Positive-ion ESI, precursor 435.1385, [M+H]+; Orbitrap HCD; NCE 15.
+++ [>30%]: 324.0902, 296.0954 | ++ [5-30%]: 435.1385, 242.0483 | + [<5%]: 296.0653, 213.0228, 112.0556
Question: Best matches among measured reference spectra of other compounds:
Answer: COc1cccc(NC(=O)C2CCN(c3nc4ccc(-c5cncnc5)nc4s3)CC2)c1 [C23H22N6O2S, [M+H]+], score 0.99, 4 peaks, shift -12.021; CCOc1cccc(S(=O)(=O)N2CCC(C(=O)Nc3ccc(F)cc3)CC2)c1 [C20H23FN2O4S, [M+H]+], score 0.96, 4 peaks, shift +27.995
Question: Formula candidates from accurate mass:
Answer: C21H23FN2O5S (+0.1 ppm), C12H25F2N6O5PS (-0.1 ppm), C15H27N6O3PS2 (-2.6 ppm); 126 CHNOPSFCl formulas within 5 ppm
Question: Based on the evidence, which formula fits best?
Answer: C21H23FN2O5S
Question: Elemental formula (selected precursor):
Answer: C21H24FN2O5S+
Question: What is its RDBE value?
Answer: 11
Question: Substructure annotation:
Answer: ester; amide; sulfonamide; benzene ring; piperidine; aryl fluoride
Question: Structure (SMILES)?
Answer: Fc1ccc(NC(=O)C2CCN(S(=O)(=O)c3cccc(C(=O)OCC)c3)CC2)cc1
